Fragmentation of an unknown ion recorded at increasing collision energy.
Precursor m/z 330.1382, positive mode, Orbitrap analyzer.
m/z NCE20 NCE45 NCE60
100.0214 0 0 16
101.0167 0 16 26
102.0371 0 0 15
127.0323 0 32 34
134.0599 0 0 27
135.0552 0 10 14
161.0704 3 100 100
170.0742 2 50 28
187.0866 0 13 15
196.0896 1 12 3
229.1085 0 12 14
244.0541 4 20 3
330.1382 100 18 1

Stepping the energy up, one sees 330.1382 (C16H20N5OS+) lose its lead to 161.0704 (C9H9N2O+).
Q: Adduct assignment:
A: [M+H]+
Q: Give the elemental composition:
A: C16H19N5OS
Q: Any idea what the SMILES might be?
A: n1c(N2CCN(c3nc(C(C)C)ns3)CC2)oc2ccccc12
Q: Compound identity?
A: 2-{4-[3-(propan-2-yl)-1,2,4-thiadiazol-5-yl]piperazin-1-yl}-1,3-benzoxazole
